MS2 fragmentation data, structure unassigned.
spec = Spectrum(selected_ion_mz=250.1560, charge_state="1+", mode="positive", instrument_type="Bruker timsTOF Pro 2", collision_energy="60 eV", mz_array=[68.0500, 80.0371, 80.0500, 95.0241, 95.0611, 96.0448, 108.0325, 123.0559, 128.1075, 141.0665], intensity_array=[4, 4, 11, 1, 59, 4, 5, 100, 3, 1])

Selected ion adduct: [M+H]+. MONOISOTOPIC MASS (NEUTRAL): 249.1477. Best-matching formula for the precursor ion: C13H20N3O2+. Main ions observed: 123.0559 C6H7N2O+; 95.0611 C5H7N2+; 80.0500 C5H6N+. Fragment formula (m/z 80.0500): C5H6N+. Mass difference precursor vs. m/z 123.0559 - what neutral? C7H13NO. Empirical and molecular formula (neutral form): C13H19N3O2. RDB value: 6. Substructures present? amide; pyrrolidine; imidazole. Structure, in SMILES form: O1CCC2(CCN(C(=O)c3c[nH]c(CC)n3)C2)C1.
